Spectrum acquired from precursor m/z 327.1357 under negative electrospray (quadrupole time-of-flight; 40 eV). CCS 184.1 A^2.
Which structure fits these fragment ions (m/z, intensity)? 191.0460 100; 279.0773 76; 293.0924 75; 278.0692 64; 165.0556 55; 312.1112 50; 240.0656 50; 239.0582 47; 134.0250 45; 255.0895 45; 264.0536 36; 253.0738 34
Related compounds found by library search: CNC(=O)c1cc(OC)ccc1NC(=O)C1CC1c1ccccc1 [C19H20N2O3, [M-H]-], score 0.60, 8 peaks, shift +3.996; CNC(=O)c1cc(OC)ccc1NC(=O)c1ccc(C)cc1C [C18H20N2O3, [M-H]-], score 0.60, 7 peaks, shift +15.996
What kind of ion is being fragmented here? [M-H]-
Which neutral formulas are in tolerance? C11H17F5N6 (-1.6 ppm), C18H20N2O4 (+2.0 ppm), C13H21ClN6O2 (+4.6 ppm), C13H20F4N2O3 (+6.0 ppm), C16H19F3N2O2 (+9.5 ppm); 50 CHNOPSFCl formulas within 10 ppm
Elemental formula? C18H20N2O4
Predicted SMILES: CNC(=O)c1cc(OC)ccc1NC(=O)c1ccc(C)c(OC)c1
